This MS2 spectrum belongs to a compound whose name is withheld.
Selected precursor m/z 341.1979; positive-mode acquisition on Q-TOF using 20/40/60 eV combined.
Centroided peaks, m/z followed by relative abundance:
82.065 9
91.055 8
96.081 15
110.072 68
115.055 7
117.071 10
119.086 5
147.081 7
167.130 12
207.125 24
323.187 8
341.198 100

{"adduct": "[M+H]+", "fragments": "323.187 C19H23N4O+; 207.125 C10H15N4O+; 167.130 C8H15N4+; 117.071 C9H9+; 110.072 C5H8N3+; 96.081 C6H10N+; 91.055 C7H7+; 82.065 C5H8N+", "neutral_losses": "H2O (water) to 323.187", "diagnostic_ions": "91.055 = benzyl/tropylium", "formula": "C19H24N4O2", "smiles": "Cn1cnnc1C1CCN(C(=O)COc2ccc3c(c2)CCC3)CC1"}
